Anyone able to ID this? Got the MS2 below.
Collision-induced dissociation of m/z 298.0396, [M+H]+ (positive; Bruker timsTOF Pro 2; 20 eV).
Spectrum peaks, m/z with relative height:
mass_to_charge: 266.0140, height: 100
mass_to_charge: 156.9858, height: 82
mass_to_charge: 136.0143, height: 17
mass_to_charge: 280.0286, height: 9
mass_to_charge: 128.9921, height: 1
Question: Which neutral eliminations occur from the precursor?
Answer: CH4O (methanol) to 266.0140
Question: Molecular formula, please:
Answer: C12H9ClFN3O3
Question: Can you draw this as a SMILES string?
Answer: COC(=O)c1[nH]ncc1NC(=O)c1ccc(F)c(Cl)c1
Question: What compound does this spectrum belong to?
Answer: methyl 4-(3-chloro-4-fluorobenzamido)-1H-pyrazole-3-carboxylate
